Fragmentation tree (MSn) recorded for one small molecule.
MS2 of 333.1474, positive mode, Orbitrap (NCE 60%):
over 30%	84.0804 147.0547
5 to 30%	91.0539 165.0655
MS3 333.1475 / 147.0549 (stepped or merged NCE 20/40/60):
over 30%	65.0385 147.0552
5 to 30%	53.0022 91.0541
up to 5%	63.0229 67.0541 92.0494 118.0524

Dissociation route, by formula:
C17H22ClN4O+, minus C9H15ClN2 gives C8H7N2O+
{"adduct": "[M+H]+", "formula": "C17H21ClN4O", "smiles": "CN1CCCC1c1cc(C(=O)NCCc2ccc(Cl)cc2)n[nH]1"}
